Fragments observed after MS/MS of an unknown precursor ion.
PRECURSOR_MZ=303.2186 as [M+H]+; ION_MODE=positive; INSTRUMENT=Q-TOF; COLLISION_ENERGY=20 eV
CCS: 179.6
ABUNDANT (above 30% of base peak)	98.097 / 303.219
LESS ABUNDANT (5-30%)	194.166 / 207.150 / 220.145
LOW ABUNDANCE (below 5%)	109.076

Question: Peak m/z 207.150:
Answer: C12H19N2O+
Question: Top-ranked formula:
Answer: C17H26N4O
Question: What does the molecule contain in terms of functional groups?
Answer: urea; pyrazole
Question: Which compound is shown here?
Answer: N-(cyclopent-3-en-1-yl)-2-(3,5-dimethyl-1H-pyrazol-4-yl)azepane-1-carboxamide
Question: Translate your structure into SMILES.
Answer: c1(C)[nH]nc(C)c1C1CCCCCN1C(=O)NC1CC=CC1
